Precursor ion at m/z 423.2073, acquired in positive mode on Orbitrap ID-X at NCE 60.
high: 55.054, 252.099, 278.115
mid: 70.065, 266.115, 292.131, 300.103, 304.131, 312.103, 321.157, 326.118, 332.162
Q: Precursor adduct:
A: [M+H]+
Q: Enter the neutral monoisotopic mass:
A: 422.2001
Q: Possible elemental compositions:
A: C21H26N8S (-0.2 ppm), C15H33F3N4O2S2 (+0.8 ppm), C17H28F6N2O3 (-0.9 ppm), C18H27FN8OS (-2.9 ppm); 57 CHNOPSFCl formulas within 5 ppm
Q: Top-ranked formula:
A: C21H26N8S
Q: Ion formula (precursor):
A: C21H27N8S+
Q: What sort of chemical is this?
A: Organoheterocyclic compounds > Diazinanes > Piperazines
Q: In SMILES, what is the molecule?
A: CSc1ccccc1Nc1nc(N2CCNCC2)nc2c(NCC3CC3)ncnc12
Q: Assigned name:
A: KHK-IN-1
